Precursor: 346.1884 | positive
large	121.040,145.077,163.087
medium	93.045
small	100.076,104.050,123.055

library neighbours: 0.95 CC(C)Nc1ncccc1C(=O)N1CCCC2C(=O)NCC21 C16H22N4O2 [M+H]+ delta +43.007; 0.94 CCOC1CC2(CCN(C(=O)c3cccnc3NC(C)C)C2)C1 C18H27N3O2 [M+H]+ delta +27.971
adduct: [M+H]+
formula: C17H23N5O3
smiles: COC1CC(c2nc(C)no2)N(C(=O)c2cccnc2NC(C)C)C1
instrument: Bruker timsTOF Pro 2
collision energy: 40 eV
ccs: 180.6
